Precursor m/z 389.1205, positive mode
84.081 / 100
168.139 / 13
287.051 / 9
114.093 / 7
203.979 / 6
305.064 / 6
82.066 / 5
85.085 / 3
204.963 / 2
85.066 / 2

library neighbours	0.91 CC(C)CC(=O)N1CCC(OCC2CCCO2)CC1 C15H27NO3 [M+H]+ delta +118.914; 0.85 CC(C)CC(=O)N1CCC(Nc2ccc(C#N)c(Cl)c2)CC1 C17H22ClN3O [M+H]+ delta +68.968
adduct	[M+H]+
candidate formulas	C18H19F3O6 (-0.4 ppm), C16H24N2O5S2 (+1.4 ppm), C22H19F3OS (+6.1 ppm); 163 CHNOPSFCl formulas within 10 ppm
formula	C16H24N2O5S2
fragments	305.064 C11H17N2O4S2+, 287.051 C11H15N2O3S2+, 203.979 C6H6NO3S2+, 168.139 C10H18NO+, 114.093 C6H12NO+, 84.081 C5H10N+, 82.066 C5H8N+
diagnostic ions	84.081 = tetrahydropyridinium (piperidine type)
smiles	Cc1csc(C(=O)O)c1S(=O)(=O)NC1CCN(C(=O)C(C)(C)C)CC1
instrument	Bruker timsTOF Pro 2
collision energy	40 eV
ccs	187.6
